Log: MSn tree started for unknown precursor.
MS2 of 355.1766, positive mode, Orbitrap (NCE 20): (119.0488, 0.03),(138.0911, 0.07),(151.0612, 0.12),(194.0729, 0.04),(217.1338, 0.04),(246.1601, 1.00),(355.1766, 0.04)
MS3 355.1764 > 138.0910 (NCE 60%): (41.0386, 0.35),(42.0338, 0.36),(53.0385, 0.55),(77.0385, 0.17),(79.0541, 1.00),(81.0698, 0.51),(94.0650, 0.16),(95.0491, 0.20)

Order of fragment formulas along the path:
C19H23N4O3+ -(C11H11N3O2)-> C8H12NO+
{"adduct": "[M+H]+", "formula": "C19H22N4O3", "smiles": "Cc1oncc1C(=O)Nc1ccc(NC(=O)C2CC23CCNCC3)cc1"}
